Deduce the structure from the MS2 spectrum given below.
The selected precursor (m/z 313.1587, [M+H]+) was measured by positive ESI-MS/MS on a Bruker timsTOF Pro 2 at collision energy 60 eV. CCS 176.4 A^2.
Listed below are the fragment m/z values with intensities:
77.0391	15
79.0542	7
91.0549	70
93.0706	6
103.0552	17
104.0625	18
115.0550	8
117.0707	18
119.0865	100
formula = C15H24N2O3S
name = [(2,3-dimethylphenyl)methyl][2-(morpholine-4-sulfonyl)ethyl]amine
smiles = c1(CNCCS(=O)(=O)N2CCOCC2)cccc(C)c1C
